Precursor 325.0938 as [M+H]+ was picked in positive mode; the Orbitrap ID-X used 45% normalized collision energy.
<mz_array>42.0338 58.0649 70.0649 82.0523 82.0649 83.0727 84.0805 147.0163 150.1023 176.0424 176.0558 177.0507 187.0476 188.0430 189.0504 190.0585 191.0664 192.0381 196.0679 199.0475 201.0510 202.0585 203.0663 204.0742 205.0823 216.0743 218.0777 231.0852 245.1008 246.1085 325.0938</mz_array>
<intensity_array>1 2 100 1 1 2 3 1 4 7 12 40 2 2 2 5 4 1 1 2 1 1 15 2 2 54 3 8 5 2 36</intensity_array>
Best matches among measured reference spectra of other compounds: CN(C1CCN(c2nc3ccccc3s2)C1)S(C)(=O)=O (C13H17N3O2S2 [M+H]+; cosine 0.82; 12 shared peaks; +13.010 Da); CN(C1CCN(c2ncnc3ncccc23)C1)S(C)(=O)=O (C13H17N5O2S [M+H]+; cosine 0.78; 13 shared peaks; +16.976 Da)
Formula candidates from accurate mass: C11H15F3N4O2S (-0.8 ppm), C14H14F2N4OS (+2.7 ppm), C14H17N2O5P (-3.0 ppm), C15H17ClN2O4 (-3.6 ppm); 36 CHNOPSFCl formulas within 5 ppm
Identify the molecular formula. C11H15F3N4O2S
Annotated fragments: 231.0852 C9H10F3N4+, 216.0743 C9H9F3N3+, 70.0649 C4H8N+
What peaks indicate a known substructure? 70.0649 = pyrrolinium (proline/pyrrolidine immonium)
SMILES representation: CN(C1CCN(c2cc(C(F)(F)F)ncn2)C1)S(C)(=O)=O
